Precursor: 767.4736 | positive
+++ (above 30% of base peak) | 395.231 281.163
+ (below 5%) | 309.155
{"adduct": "[2M+Na]+", "formula": "C22H32N2O3", "groups": "amide, alcohol, benzene ring, piperidine", "smiles": "CC(C)C(C)(O)C(=O)N1CCC(C(=O)N(Cc2ccccc2)C2CC2)CC1", "instrument": "Bruker timsTOF Pro 2", "collision_energy": "20/40/60 eV combined", "ccs": "274.8"}
